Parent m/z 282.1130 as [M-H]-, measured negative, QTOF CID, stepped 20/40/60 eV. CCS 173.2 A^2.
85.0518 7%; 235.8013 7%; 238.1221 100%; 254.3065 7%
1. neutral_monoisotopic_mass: 283.1208
2. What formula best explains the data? C17H17NO3
3. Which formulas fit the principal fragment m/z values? 238.1221 C16H16NO-
4. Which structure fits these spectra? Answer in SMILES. Cc1cccc(CC(=O)Nc2ccc(C)c(C(=O)O)c2)c1
5. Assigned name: 2-methyl-5-[2-(3-methylphenyl)acetamido]benzoic acid
